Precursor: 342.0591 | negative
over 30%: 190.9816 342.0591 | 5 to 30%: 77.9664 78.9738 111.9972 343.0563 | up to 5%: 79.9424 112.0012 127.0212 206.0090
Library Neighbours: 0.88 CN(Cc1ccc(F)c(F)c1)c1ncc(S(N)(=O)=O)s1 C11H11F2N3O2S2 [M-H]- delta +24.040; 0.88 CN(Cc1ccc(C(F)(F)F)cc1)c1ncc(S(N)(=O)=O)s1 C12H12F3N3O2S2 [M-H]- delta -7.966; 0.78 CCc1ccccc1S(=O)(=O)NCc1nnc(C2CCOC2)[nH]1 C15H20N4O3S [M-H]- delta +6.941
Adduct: [M-H]-
Neutral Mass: 343.0660
Candidate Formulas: C21H13NO2S (-0.9 ppm), C13H17N3O4S2 (+1.0 ppm), C11H18ClNO9 (-1.8 ppm), C13H21Cl2FNO2P (-2.1 ppm), C10H18FN3O5S2 (-2.4 ppm); 96 CHNOPSFCl formulas within 10 ppm
Formula: C13H17N3O4S2
Precursor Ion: C13H16N3O4S2-
Smiles: COc1ccc(CN(C)c2ncc(S(N)(=O)=O)s2)c(OC)c1
Instrument: Bruker timsTOF Pro 2
Collision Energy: 20/40/60 eV combined
Ccs: 183.2
